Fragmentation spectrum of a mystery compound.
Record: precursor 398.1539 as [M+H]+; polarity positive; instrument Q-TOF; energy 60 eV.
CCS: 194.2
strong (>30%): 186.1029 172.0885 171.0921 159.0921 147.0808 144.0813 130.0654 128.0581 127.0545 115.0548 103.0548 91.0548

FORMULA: C21H23N3O3S
SMILES: C1Cc2cc(CCS(=O)(=O)NCc3cn(C)nc3-c3ccccc3)ccc2O1
